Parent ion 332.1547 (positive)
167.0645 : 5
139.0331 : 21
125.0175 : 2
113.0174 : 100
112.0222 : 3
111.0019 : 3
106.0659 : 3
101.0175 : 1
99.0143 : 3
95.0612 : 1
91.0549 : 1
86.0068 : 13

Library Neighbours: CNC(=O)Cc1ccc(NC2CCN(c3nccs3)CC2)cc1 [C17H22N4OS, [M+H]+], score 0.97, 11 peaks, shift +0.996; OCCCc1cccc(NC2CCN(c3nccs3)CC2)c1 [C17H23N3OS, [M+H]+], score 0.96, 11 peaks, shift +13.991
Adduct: [M+H]+
Formula: C16H21N5OS
Fragments: 139.0331 C6H7N2S+; 113.0174 C4H5N2S+; 86.0068 C3H4NS+
Smiles: N(Cc1ccc(NC2CCN(c3nccs3)CC2)cc1)C(N)=O
Name: [(4-{[1-(1,3-thiazol-2-yl)piperidin-4-yl]amino}phenyl)methyl]urea
Instrument: Bruker timsTOF Pro 2
Collision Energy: 60 eV
Ccs: 168.4
